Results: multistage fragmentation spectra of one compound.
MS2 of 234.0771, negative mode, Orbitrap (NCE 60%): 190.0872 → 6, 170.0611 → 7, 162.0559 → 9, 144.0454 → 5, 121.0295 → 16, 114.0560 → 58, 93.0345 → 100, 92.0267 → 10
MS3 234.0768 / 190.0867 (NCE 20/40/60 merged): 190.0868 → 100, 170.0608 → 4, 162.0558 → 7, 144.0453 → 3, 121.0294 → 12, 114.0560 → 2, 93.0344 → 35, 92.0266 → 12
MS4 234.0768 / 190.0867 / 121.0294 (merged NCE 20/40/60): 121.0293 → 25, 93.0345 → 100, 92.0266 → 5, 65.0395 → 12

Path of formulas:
C12H12NO4-, minus CO2 gives C11H12NO2-, minus C4H7N gives C7H5O2-
ADDUCT	[M-H]-
FORMULA	C12H13NO4
SMILES	C1(C(=O)O)CCCN1C(=O)c1ccccc1O
NAME	1-(2-hydroxybenzoyl)pyrrolidine-2-carboxylic acid
